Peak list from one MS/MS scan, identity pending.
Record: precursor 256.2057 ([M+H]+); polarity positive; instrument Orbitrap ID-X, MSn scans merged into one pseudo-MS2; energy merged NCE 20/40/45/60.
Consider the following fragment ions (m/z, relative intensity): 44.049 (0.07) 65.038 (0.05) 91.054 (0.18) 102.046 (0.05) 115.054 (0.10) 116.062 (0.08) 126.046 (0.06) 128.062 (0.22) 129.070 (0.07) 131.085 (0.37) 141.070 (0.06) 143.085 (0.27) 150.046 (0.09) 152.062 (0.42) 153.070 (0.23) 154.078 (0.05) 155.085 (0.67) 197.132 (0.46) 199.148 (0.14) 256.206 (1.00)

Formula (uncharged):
C18H25N
2D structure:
Cc1ccc2c(c1)C13CCCCC1C(C2)N(C)CC3
Compound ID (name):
N,3-Dimethylmorphinan
